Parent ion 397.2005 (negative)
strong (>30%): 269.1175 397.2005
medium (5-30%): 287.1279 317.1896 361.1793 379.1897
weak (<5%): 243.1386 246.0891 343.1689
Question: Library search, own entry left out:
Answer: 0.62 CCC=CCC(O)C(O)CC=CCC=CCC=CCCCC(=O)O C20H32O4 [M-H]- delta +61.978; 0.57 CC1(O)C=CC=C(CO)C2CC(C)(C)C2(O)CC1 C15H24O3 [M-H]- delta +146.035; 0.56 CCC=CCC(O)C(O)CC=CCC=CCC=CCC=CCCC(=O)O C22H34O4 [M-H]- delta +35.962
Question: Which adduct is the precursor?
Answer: [M-H]-
Question: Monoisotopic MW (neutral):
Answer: 398.2093
Question: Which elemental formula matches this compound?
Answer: C24H30O5
Question: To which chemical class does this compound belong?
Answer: Lipids and lipid-like molecules > Fatty Acyls > Fatty alcohols
Question: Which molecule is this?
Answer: beraprost
Question: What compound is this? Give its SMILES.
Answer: CC#CCC(C)C(O)C=CC1C(O)CC2Oc3c(CCCC(=O)O)cccc3C21
Question: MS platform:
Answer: Orbitrap ID-X
Question: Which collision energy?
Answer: NCE 20%
